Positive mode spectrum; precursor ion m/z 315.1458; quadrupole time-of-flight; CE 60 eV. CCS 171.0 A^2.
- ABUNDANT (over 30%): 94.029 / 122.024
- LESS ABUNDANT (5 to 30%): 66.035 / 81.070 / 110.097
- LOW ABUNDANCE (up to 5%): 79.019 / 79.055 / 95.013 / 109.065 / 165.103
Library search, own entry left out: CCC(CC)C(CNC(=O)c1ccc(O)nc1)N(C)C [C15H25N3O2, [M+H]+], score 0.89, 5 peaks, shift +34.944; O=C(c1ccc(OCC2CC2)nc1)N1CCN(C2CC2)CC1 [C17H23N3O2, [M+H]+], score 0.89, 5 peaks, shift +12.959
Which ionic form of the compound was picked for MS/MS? [M+H]+
Chemical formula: C16H18N4O3
Give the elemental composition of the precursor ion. C16H19N4O3+
Best-matching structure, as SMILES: Cc1noc(C23CCCC2CN(C(=O)c2ccc(O)nc2)C3)n1
